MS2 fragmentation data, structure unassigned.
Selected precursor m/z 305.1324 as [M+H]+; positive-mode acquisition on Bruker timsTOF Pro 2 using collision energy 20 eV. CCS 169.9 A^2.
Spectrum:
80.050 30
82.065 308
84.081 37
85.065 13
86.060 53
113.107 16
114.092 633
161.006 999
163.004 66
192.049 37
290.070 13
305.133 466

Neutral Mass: 304.1245
Formula: C16H20N2O2S
Rdbe: 8
Smiles: CON1CCC(N(C)C(=O)c2csc3ccccc23)CC1
Name: N-(1-methoxypiperidin-4-yl)-N-methyl-1-benzothiophene-3-carboxamide
